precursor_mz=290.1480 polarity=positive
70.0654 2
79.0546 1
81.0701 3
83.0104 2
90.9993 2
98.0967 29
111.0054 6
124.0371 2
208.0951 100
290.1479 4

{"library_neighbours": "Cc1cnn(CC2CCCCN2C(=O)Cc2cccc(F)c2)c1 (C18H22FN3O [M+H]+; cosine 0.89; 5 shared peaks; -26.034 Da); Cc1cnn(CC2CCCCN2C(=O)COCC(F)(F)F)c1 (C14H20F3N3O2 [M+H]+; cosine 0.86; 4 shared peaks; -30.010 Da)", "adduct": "[M+H]+", "neutral_mass": "289.1402", "formula": "C13H18F3N3O", "precursor_ion": "C13H19F3N3O+", "smiles": "Cc1cnn(CC2CCCCN2C(=O)CC(F)(F)F)c1", "name": "3,3,3-trifluoro-1-{2-[(4-methyl-1H-pyrazol-1-yl)methyl]piperidin-1-yl}propan-1-one", "instrument": "Bruker timsTOF Pro 2", "collision_energy": "20/40/60 eV combined", "ccs": "159.1"}
